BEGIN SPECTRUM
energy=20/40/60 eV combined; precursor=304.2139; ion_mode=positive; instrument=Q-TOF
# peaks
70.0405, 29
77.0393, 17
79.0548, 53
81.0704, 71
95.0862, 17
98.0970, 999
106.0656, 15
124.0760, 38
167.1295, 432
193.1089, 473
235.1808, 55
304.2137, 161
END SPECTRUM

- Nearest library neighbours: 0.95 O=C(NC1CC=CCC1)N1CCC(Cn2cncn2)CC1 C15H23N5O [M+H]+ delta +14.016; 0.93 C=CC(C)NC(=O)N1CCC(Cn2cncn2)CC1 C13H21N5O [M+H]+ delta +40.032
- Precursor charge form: [M+H]+
- So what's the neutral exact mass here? 303.2059
- What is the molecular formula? C16H25N5O
- Resolved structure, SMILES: O=C(NCC1CC=CCC1)N1CCC(Cn2cncn2)CC1
